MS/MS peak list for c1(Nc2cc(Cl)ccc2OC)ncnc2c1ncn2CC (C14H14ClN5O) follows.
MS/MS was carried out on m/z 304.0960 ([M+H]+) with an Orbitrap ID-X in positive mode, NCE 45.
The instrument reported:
over 30%: 272.0696
5 to 30%: 244.0383	276.0648	289.0726	304.0959
up to 5%: 234.0303	261.0410
